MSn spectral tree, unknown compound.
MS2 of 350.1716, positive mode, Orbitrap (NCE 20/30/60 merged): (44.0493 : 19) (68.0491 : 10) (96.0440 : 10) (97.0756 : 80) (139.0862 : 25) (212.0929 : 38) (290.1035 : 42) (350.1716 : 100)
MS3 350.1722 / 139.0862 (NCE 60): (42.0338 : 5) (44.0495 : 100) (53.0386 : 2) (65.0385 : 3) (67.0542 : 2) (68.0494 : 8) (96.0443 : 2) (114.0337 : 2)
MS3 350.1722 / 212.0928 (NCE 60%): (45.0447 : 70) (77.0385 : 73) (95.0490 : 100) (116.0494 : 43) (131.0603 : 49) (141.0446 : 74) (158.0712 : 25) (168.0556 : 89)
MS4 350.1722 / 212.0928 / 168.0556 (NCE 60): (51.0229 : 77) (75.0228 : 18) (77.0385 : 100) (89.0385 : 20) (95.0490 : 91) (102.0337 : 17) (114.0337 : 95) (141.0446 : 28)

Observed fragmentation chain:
C18H20N7O+, minus C11H9N5 gives C7H11N2O+
C18H20N7O+, minus C7H10N2O gives C11H10N5+, minus CH4N2 gives C10H6N3+
Q: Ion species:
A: [M+H]+
Q: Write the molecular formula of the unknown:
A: C18H19N7O
Q: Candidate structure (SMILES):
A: O=C1CC2(CN(c3ncnc4c3cnn4-c3ccccc3)C2)NCCN1
